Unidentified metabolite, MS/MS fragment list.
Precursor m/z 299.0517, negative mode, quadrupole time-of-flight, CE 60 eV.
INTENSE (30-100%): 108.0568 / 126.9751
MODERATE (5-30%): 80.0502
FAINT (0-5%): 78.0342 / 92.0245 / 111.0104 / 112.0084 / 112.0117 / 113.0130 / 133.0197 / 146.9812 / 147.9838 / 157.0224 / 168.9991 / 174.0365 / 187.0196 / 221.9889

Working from [M-H]-: M = 299.0517 + 1.0073 = 300.0590 Da.
Mass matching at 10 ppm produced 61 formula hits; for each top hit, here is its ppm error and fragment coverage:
C12H11ClF2N4O +0.1 ppm, 100%
C9H14F2N2O5S -0.6 ppm, 99%
C11H11F2N4O2P +0.7 ppm, 100%
C12H11ClF2N4O and C11H11F2N4O2P explain the fragments about equally well. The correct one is C12H11ClF2N4O (+0.1 ppm, RDBE 8).
Peak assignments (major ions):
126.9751 C6HClF-, loss of C6H9FN4O
108.0568 C5H6N3-, loss of C7H4ClF2NO
Putative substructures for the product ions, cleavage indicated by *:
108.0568 *C(C)(C)c1nnc[nH]1
Solution: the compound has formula C12H11ClF2N4O and SMILES c1nnc(C(C)(C)NC(=O)c2cc(F)c(Cl)cc2F)[nH]1.
